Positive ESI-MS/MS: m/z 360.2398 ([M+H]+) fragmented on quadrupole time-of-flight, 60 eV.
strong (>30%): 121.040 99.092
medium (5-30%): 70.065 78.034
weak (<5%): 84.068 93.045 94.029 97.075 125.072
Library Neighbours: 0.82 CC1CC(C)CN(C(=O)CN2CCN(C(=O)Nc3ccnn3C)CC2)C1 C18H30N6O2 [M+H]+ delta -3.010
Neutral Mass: 359.2321
Formula: C19H29N5O2
Precursor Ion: C19H30N5O2+
Fragments: 121.040 C6H5N2O+; 99.092 C5H11N2+; 70.065 C4H8N+
Groups: amide; tertiary amine; urea; pyridine; piperazine
Smiles: CC1CCCC(NC(=O)CN2CCN(C(=O)Nc3cccnc3)CC2)C1
